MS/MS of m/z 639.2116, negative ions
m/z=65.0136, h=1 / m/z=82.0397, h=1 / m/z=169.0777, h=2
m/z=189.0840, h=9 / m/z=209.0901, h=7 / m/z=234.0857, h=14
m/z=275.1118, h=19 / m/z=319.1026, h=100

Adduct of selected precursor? [2M-H]-
Proposed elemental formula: C12H15F3N4O3
Exercise: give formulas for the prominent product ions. 319.1026 C12H14F3N4O3-; 189.0840 C8H11F2N2O-
What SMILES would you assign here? [nH]1nc(NC(=O)C2CCCN(CC(F)(F)F)C2)cc1C(=O)O
MS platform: Bruker timsTOF Pro 2
CE: 20/40/60 eV combined
Collision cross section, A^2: 262.4
